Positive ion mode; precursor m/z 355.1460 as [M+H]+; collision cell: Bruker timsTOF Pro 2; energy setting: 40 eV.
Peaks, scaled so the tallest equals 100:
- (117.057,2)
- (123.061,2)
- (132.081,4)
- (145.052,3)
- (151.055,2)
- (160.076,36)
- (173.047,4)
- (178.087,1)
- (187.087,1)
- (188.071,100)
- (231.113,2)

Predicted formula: C20H19FN2O3
Structure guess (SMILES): CC1(C)C(=O)Nc2cc(C(=O)N3CCOc4cccc(F)c4C3)ccc21
